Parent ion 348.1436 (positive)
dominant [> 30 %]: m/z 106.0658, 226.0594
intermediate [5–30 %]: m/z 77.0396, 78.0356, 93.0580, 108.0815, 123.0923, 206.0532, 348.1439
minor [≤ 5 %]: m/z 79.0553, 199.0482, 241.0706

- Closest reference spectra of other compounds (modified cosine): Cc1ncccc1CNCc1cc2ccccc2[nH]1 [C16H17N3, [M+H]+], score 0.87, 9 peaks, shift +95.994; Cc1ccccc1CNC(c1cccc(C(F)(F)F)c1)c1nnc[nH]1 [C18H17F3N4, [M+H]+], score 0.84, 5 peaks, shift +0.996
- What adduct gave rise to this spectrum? [M+H]+
- What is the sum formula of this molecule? C17H16F3N5
- What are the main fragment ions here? 226.0594 C10H7F3N3+; 108.0815 C7H10N+; 106.0658 C7H8N+
- Annotated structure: c1ccnc(C)c1CNC(c1cccc(C(F)(F)F)c1)c1nnc[nH]1
- Instrument: Bruker timsTOF Pro 2
- Collision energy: stepped 20/40/60 eV
- CCS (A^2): 171.8
